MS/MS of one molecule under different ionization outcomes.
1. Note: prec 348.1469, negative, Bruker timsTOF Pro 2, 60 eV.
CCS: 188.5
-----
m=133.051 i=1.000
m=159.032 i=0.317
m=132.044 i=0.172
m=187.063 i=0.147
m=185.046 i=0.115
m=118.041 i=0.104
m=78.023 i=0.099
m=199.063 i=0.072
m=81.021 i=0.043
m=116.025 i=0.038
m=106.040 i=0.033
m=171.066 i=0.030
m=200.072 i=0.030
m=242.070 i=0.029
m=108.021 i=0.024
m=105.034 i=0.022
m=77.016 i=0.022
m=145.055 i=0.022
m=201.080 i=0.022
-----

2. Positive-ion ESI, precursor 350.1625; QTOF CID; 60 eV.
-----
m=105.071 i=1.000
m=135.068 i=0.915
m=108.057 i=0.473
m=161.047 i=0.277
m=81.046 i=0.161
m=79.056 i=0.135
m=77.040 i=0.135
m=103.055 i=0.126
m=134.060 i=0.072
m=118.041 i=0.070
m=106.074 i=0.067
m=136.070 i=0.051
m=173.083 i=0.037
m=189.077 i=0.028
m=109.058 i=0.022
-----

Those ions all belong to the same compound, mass 349.1542 from 348.1469 as [M-H]-, 349.1552 from 350.1625 as [M+H]+.
{"formula": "C19H19N5O2", "fragments": "from the [M+H]+ precursor, 161.047 C7H5N4O+, 135.068 C6H7N4+, 105.071 C8H9+, 81.046 C4H5N2+, 79.056 C6H7+", "smiles": "c1cc(CN2C(=O)CCC2C(=O)Nc2ccc3ncnn3c2)ccc1C"}
